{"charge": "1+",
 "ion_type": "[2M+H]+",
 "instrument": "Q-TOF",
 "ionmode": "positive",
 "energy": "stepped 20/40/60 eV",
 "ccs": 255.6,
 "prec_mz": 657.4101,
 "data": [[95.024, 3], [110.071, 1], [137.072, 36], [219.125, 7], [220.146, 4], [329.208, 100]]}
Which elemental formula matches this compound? C17H24N6O. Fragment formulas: 329.208 C17H25N6O+; 220.146 C12H18N3O+; 219.125 C11H15N4O+; 137.072 C7H9N2O+; 95.024 C4H3N2O+. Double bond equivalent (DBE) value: 9. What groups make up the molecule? amide, piperidine, pyrazole. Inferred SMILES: CC(C)n1cc(C(=O)N2CCC(N(C)c3cccnn3)CC2)cn1.
